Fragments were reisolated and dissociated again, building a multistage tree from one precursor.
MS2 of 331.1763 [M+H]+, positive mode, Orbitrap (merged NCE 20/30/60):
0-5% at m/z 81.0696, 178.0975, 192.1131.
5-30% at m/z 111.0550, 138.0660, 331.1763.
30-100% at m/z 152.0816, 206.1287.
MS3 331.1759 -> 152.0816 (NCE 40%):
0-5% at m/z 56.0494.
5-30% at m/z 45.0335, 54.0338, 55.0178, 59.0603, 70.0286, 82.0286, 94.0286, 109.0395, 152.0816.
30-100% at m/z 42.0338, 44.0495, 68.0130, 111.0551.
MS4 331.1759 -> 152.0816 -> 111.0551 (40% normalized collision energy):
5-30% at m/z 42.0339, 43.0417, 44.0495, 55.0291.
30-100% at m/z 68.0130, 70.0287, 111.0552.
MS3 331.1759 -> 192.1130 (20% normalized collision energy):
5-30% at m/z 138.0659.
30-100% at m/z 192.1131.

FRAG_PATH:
C17H23N4O3+ -(C10H13NO2)-> C7H10N3O+ -(C2H3N)-> C5H7N2O+
C17H23N4O3+ -(C7H9NO2)-> C10H14N3O+
FORMULA	C17H22N4O3
SMILES	COc1cc(N2CCCC(COc3cccc(OC)n3)C2)ncn1
